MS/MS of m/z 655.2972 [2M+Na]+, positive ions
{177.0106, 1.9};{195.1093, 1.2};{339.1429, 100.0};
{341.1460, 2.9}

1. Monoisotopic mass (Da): 316.1535
2. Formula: C16H20N4O3
3. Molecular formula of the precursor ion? C32H40N8NaO6+
4. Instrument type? Bruker timsTOF Pro 2
5. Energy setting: 60 eV
6. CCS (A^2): 250.9
